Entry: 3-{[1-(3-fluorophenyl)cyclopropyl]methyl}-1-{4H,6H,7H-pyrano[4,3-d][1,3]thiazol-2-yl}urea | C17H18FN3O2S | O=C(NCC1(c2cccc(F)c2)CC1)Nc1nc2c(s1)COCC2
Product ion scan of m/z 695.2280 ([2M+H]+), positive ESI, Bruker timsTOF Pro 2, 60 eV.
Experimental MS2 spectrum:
(183.0220 12), (157.0429 100), (149.0733 4), (127.0332 11), (127.0306 6)
(121.0432 2)
Ion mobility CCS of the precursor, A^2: 255.6
